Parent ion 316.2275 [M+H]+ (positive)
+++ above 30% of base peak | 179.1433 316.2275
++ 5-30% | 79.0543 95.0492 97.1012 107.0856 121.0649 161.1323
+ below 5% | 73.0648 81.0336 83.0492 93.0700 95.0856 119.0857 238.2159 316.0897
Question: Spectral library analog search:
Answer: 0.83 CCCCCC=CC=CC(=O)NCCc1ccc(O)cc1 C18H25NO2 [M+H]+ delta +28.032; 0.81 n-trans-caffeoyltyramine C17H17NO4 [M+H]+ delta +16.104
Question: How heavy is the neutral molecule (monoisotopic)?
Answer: 315.2198
Question: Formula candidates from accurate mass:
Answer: C13H29N7S (-0.9 ppm), C20H29NO2 (+1.3 ppm), C17H30FNO3 (-2.4 ppm), C10H27F2N7O2 (+2.5 ppm), C15H30ClN5 (+4.0 ppm)
Question: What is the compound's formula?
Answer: C20H29NO2
Question: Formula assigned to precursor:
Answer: C20H30NO2+
Question: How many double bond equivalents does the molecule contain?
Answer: 7
Question: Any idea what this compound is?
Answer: (2E,4E)-N-[2-(4-hydroxyphenyl)ethyl]dodeca-2,4-dienamide
Question: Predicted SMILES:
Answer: CCCCCCCC=CC=CC(=O)NCCc1ccc(O)cc1
Question: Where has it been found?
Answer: Anacyclus pyrethrum
Question: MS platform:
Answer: Orbitrap ID-X
Question: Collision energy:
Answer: NCE 20%
